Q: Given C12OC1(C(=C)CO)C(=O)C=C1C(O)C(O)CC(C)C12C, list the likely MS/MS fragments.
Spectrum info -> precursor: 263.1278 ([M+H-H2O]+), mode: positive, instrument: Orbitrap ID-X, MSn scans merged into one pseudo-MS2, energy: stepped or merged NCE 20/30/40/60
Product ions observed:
[43.018, 15; 71.049, 36; 91.054, 39; 99.044, 50; 117.070, 14; 119.085, 74; 147.080, 100; 173.096, 40]
